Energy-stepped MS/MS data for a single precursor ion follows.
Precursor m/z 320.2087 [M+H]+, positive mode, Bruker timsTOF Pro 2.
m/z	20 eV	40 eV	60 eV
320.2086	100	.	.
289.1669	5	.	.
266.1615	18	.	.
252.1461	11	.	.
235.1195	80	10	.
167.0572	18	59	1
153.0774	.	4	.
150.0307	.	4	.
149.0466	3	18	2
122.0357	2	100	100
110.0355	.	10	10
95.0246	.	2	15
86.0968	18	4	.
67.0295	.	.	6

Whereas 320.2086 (C16H26N5O2+) is the most intense fragment under gentle conditions, 122.0357 (C5H4N3O+) prevails under harsh ones.
Q: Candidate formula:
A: C16H25N5O2
Q: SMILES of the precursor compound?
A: CN(C(=O)Nc1cnn(CC(=O)NC2CCCC2)c1)C1CCC1
